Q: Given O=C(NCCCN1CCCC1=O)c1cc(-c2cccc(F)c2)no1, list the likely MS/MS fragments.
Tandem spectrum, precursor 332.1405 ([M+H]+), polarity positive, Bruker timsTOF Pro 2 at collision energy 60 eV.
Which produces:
98.060 Th, 100 "C5H8NO+" | 70.065 Th, 35 "C4H8N+" | 162.036 Th, 35 "C9H5FNO+" | 134.040 Th, 30 "C8H5FN+" | 95.029 Th, 26 "C6H4F+" | 126.092 Th, 20 "C7H12NO+" | 69.034 Th, 12 "C4H5O+" | 107.030 Th, 7 | 125.108 Th, 5 "C7H13N2+" | 75.023 Th, 5 "C6H3+" | 68.050 Th, 4 "C4H6N+" | 97.076 Th, 2 "C5H9N2+"
CCS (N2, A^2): 182.8
